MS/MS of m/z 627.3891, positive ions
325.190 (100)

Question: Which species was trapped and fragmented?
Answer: [2M+Na]+
Question: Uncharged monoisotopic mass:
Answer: 302.1994
Question: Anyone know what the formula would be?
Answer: C18H26N2O2
Question: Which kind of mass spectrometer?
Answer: Bruker timsTOF Pro 2
Question: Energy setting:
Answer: 20/40/60 eV combined
Question: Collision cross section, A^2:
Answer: 251.5
